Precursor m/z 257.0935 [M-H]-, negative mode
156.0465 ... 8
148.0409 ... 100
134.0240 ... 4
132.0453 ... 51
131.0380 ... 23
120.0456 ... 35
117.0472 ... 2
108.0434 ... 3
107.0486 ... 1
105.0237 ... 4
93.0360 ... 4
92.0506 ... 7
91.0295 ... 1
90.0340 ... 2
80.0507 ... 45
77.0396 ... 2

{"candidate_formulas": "C14H14N2O3 (+1.3 ppm), C10H18F3O2P (+4.4 ppm), C9H14F4N2O2 (+6.3 ppm), C14H17ClF2 (+8.1 ppm); 25 CHNOPSFCl formulas within 10 ppm", "formula": "C14H14N2O3", "fragments": "148.0409 C8H6NO2-; 134.0240 C7H4NO2-; 132.0453 C8H6NO-; 131.0380 C8H5NO-; 120.0456 C7H6NO-; 93.0360 C6H5O-; 92.0506 C6H6N-; 80.0507 C5H6N-", "groups": "amide, phenol, benzene ring, pyridine", "smiles": "c1(C(=O)Nc2cccc(C)c2O)ccn(C)c(=O)c1", "instrument": "Bruker timsTOF Pro 2", "collision_energy": "60 eV", "ccs": "160.9"}
